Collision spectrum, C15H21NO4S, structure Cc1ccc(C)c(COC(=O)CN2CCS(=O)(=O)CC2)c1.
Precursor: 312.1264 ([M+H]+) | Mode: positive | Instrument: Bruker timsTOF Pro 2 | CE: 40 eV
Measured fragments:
119.0859/1.00
117.0703/0.05
103.0549/0.03
93.0694/0.08
91.0543/0.07
